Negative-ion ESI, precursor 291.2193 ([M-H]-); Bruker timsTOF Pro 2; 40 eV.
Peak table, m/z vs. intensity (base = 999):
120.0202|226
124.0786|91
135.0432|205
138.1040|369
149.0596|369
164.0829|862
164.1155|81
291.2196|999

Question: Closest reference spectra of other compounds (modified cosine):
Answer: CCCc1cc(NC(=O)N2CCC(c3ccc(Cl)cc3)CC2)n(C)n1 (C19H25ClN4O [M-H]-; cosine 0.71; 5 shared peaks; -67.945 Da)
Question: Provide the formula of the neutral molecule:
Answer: C16H28N4O
Question: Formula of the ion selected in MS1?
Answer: C16H27N4O-
Question: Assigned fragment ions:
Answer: 164.0829 C8H10N3O-, 149.0596 C7H7N3O-, 138.1040 C7H12N3-, 135.0432 C6H5N3O-, 120.0202 C5H2N3O-
Question: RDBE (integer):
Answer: 5
Question: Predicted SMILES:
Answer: CCCc1cc(NC(=O)N2CCCC(CC)CC2)n(C)n1
